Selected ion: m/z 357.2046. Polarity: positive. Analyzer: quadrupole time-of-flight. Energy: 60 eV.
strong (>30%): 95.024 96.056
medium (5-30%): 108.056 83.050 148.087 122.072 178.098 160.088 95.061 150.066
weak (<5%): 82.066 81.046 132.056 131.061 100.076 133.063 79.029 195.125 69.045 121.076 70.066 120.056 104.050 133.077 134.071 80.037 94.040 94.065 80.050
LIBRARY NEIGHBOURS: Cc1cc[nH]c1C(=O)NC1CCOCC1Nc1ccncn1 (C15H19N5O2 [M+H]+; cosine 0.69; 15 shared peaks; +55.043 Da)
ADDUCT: [M+H]+
FORMULA: C18H24N6O2
FRAGMENTS: 178.098 C9H12N3O+, 160.088 C9H10N3+, 148.087 C8H10N3+, 122.072 C6H8N3+, 108.056 C5H6N3+, 96.056 C4H6N3+, 95.024 C4H3N2O+, 83.050 C5H7O+
SMILES: O=C(NC1CCOCC1Nc1ccncn1)c1ccnn1C1CCCC1
NAME: 1-cyclopentyl-N-[(3S,4S)-3-[(pyrimidin-4-yl)amino]oxan-4-yl]-1H-pyrazole-5-carboxamide
